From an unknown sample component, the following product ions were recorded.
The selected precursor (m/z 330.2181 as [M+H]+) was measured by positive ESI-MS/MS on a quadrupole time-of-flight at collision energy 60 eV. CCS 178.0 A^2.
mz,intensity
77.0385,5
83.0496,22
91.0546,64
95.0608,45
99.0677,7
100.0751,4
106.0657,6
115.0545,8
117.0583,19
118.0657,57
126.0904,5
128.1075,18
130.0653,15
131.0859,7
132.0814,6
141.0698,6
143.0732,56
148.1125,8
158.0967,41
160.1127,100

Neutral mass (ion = [M+H]+): 330.2181 - 1.0073 = 329.2108 Da.
Got 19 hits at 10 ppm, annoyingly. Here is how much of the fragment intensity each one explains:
C19H27N3O2 +1.5 ppm, 100%
C12H24FN9O +6.2 ppm, 86%
C15H23N9 +9.7 ppm, 96%
Formula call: C19H27N3O2 | +1.5 ppm | RDBE 8
Taking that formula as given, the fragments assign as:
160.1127 C11H14N+, loss of C8H14N2O2
118.0657 C8H8N+, loss of C11H20N2O2
95.0608 C5H7N2+, loss of C14H21NO2
91.0546 C7H7+, loss of C12H21N3O2
83.0496 C5H7O+, loss of C14H21N3O
Matched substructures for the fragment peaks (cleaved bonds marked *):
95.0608 *Nc1ccncc1
Conclusion: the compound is O=C(CC1CCCC1)NC1CCC(C(=O)Nc2ccncc2)CC1, formula C19H27N3O2.
